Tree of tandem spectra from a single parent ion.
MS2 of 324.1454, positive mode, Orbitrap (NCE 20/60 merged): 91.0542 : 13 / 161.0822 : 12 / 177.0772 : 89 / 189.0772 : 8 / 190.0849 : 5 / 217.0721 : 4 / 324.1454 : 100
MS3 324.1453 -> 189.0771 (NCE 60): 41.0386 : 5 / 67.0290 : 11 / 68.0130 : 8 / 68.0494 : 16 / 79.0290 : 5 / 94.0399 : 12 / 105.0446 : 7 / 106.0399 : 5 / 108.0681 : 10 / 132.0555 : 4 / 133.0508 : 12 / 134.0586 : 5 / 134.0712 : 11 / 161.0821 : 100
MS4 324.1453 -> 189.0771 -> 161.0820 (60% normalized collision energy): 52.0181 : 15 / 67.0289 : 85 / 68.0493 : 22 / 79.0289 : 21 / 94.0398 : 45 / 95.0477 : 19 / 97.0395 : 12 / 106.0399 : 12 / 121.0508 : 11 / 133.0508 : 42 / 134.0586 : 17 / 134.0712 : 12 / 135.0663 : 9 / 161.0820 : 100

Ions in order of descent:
C17H18N5O2+ -(C8H9NO)-> C9H9N4O+ -(CO)-> C8H9N4+
Adduct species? [M+H]+. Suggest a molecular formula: C17H17N5O2. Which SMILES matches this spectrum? O=C(Cn1cnc2nc3n(c2c1=O)CCC3)NCc1ccccc1.
